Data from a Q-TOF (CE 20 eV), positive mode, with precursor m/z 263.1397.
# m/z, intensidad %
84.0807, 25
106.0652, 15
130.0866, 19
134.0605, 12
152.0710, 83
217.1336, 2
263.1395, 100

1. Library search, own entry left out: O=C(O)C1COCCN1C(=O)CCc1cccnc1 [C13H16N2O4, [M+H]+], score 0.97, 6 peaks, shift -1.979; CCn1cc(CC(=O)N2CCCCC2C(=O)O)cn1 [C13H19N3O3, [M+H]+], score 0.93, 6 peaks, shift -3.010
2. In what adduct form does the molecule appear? [M+H]+
3. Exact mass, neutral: 262.1317
4. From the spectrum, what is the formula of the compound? C14H18N2O3
5. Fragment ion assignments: 152.0710 C8H10NO2+, 134.0605 C8H8NO+, 130.0866 C6H12NO2+, 106.0652 C7H8N+, 84.0807 C5H10N+
6. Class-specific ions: 84.0807 = tetrahydropyridinium (piperidine type)
7. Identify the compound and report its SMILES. O=C(O)C1CCCCN1C(=O)CCc1ccncc1
